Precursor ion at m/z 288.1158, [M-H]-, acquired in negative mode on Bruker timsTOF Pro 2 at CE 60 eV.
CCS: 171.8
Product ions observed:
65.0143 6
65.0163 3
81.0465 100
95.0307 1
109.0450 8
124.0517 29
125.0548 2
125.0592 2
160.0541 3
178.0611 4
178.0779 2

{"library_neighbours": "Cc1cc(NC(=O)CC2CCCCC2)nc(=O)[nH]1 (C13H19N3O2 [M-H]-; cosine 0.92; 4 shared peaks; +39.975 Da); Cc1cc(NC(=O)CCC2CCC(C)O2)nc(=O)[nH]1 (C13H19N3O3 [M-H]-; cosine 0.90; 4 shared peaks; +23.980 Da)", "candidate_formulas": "C15H16FN3O2 (+1.5 ppm), C7H20FN5O4S (+3.7 ppm), C8H13F2N9O (+6.8 ppm), C10H19N5O3S (+7.7 ppm), C8H21F2N5S2 (+8.4 ppm); 26 CHNOPSFCl formulas within 10 ppm", "formula": "C15H16FN3O2", "precursor_ion": "C15H15FN3O2-", "smiles": "Cc1cc(NC(=O)C(C)Cc2cccc(F)c2)nc(=O)[nH]1", "name": "3-(3-fluorophenyl)-2-methyl-N-(6-methyl-2-oxo-1,2-dihydropyrimidin-4-yl)propanamide"}
